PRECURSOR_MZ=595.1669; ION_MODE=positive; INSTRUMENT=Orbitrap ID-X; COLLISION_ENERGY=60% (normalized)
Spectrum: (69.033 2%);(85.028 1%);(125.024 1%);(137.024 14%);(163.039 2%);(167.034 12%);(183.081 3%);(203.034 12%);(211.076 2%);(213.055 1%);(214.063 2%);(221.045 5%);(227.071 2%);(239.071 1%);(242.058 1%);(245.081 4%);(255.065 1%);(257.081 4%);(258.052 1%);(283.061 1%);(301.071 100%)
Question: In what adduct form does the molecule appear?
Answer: [M+H]+
Question: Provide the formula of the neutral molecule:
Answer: C27H30O15
Question: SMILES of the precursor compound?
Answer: COc1cc(OC2OC(COC3OCC(O)(CO)C3O)C(O)C(O)C2O)c2c(-c3ccc(O)c(O)c3)cc(=O)oc2c1
Question: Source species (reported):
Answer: Hintonia standleyana, Hintonia latiflora
